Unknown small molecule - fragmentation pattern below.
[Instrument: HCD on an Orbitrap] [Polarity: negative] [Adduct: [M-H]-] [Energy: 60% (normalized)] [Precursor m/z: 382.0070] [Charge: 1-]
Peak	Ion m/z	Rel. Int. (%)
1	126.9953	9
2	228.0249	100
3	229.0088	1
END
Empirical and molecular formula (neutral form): C15H8ClF6NO2. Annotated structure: O=C(Nc1cc(C(F)(F)F)cc(C(F)(F)F)c1)c1cc(Cl)ccc1O.
